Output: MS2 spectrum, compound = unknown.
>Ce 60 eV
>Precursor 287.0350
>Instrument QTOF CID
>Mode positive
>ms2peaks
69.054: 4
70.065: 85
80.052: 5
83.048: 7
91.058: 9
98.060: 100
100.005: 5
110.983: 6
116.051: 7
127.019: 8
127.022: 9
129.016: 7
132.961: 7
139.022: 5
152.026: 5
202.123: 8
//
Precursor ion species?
[M+H]+
Formula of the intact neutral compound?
C12H12Cl2N2O2
Q: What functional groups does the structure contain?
amide, lactam, benzene ring, aryl chloride
Which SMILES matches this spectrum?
O=C1CCCC(C(=O)Nc2ccc(Cl)c(Cl)c2)N1
